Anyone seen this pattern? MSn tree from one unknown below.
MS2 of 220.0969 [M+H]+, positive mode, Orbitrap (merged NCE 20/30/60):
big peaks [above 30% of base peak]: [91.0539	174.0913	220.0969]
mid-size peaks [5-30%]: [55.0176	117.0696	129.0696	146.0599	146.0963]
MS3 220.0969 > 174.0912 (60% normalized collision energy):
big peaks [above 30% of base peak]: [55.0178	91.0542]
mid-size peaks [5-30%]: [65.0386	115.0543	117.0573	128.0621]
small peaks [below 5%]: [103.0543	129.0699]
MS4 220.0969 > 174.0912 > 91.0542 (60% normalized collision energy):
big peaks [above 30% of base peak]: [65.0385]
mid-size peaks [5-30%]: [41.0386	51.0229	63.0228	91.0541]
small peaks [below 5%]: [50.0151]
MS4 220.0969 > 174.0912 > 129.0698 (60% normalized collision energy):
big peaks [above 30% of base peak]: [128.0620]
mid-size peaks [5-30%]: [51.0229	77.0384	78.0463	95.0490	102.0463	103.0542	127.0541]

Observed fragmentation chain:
C12H14NO3+ -(CH2O2)-> C11H12NO+ -(C4H5NO)-> C7H7+
C12H14NO3+ -(CH2O2)-> C11H12NO+ -(CH3NO)-> C10H9+
formula	C12H13NO3
name	6-oxo-3-phenylpiperidine-3-carboxylic acid
smiles	O=C1CCC(C(=O)O)(c2ccccc2)CN1
